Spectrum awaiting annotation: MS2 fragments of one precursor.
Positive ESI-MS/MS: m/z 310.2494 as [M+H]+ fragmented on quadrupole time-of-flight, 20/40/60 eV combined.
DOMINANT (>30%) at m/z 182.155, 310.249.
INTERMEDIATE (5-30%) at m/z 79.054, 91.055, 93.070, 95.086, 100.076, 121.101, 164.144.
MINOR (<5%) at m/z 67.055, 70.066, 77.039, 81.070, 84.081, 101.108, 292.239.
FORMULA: C17H31N3O2
SMILES: CN1CCN(C(=O)CN(C)CC2CCC3(CCCC3)O2)CC1
NAME: 2-[methyl({1-oxaspiro[4.4]nonan-2-yl}methyl)amino]-1-(4-methylpiperazin-1-yl)ethan-1-one
